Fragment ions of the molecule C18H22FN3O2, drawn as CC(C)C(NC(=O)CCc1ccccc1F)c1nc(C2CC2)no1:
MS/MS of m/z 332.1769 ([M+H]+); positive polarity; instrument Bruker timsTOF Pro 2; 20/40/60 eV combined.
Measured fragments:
72.0811:543 (C4H10N+) / 77.0388:148 (C6H5+)
103.0546:526 (C8H7+) / 109.0451:254 (C7H6F+)
111.0556:46 (C5H7N2O+) / 123.0609:999 (C8H8F+)
151.0560:92 (C9H8FO+) / 165.1027:113 (C9H13N2O+)
182.1295:429 / 222.1296:36 (C13H17FNO+)
332.1778:135 (C18H23FN3O2+)
CCS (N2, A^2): 173.1
